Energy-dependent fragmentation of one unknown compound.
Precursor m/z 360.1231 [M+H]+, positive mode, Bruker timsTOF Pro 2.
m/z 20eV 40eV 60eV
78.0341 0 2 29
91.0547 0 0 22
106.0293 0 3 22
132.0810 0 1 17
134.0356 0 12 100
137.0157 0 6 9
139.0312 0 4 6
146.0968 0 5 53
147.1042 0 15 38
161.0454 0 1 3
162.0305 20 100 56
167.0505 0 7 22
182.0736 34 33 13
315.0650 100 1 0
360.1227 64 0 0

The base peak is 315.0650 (C15H12ClN4O2+) when the collision energy is low and 134.0356 (C6H4N3O+) when it is high.
Q: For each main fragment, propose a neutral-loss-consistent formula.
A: 315.0650 C15H12ClN4O2+; 182.0736 C10H13ClN+; 162.0305 C7H4N3O2+; 147.1042 C10H13N+; 146.0968 C10H12N+; 134.0356 C6H4N3O+; 132.0810 C9H10N+; 91.0547 C7H7+
Q: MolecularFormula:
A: C17H18ClN5O2
Q: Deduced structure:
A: N(C(=O)c1ccc2n[nH]c(=O)n2c1)C(CN(C)C)c1ccc(Cl)cc1
